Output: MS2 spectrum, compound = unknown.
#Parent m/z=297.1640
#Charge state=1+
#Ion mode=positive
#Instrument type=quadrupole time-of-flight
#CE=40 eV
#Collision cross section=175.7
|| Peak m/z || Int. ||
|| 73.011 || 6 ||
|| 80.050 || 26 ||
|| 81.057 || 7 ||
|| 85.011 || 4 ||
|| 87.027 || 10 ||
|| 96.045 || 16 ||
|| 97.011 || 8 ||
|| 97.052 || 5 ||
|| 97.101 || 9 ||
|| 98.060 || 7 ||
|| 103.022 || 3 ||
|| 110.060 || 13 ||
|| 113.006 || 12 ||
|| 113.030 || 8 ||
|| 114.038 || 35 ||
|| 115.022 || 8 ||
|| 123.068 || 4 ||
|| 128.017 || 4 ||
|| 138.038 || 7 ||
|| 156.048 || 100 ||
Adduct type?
[M+H]+
Neutral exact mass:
296.1558
What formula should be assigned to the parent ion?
C15H25N2O2S+
Base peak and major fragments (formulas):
156.048 C7H10NOS+, 114.038 C5H8NS+, 80.050 C5H6N+
MolecularFormula:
C15H24N2O2S
Rings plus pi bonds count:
5
Anyone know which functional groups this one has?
amide; thioether
Output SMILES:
Cc1cc(CSC(C)C(=O)NCC2CCCCC2)no1
